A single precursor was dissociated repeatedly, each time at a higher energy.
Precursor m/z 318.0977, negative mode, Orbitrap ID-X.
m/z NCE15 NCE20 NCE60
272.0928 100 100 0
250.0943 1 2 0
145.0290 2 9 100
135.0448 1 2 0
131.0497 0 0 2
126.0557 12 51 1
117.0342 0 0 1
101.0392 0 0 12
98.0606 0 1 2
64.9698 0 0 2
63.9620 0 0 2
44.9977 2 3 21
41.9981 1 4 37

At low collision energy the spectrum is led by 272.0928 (C15H14NO4-); at high energy, 145.0290 (C9H5O2-) takes over.
Question: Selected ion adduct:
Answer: [M+HCOO]-
Question: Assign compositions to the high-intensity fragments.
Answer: 272.0928 C15H14NO4-, 145.0290 C9H5O2-, 126.0557 C6H8NO2-, 101.0392 C8H5-, 41.9981 CNO-
Question: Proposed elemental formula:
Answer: C15H15NO4
Question: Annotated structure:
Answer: C1CC(O)(CNC(=O)c2cc(=O)c3ccccc3o2)C1
Question: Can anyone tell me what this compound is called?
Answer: N-[(1-hydroxycyclobutyl)methyl]-4-oxo-4H-chromene-2-carboxamide
